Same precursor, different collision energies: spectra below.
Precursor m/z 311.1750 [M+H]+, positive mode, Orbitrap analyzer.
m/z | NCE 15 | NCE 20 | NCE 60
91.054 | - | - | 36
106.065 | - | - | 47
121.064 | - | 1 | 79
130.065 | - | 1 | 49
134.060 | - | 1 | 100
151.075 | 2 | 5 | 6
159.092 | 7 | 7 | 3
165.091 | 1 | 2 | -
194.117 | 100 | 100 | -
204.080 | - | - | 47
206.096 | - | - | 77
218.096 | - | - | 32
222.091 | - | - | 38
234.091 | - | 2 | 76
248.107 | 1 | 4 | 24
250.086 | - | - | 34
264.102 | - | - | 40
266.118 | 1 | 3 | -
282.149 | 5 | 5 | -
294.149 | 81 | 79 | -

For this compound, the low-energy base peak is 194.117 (C11H16NO2+) and the high-energy base peak is 134.060 (C8H8NO+).
Give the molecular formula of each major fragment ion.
294.149 C19H20NO2+, 264.102 C17H14NO2+, 250.086 C16H12NO2+, 248.107 C17H14NO+, 234.091 C16H12NO+, 222.091 C15H12NO+, 218.096 C16H12N+, 206.096 C15H12N+
Assigned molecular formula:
C19H22N2O2
Structure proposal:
CCOc1ccc(C(CN)c2c[nH]c3ccccc23)cc1OC
